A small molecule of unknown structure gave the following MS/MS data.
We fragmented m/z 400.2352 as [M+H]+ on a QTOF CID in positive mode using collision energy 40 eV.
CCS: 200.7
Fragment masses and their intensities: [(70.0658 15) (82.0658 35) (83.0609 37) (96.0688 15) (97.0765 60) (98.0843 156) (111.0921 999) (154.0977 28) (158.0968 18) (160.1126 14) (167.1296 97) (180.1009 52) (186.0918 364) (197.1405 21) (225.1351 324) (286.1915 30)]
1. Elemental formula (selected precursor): C21H30N5O3+
2. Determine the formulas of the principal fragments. 225.1351 C10H17N4O2+, 186.0918 C12H12NO+, 167.1296 C8H15N4+, 111.0921 C6H11N2+, 98.0843 C5H10N2+
3. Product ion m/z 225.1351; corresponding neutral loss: C11H13NO
4. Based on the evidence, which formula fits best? C21H29N5O3
5. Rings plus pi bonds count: 10
6. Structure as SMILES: COCc1noc(CN2CCN(CC(=O)N3c4ccccc4CCC3C)CC2)n1
